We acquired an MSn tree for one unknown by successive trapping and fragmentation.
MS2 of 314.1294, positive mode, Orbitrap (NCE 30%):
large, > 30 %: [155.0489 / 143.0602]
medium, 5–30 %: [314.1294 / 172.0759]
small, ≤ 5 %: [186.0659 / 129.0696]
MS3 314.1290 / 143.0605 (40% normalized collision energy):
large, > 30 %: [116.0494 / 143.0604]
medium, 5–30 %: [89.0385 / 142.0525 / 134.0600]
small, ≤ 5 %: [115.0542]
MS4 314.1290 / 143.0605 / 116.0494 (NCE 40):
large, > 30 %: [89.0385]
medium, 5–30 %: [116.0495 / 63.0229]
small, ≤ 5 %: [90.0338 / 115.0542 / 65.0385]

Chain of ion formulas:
C20H16N3O+, minus C11H9NO gives C9H7N2+, minus CHN gives C8H6N+
- Adduct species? [M+H]+
- Neutral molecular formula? C20H15N3O
- Any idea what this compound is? N'-(1H-indol-3-ylmethylene)-1-naphthohydrazide
- Output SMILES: c1cccc2c(C(=O)NN=Cc3c[nH]c4ccccc34)cccc12
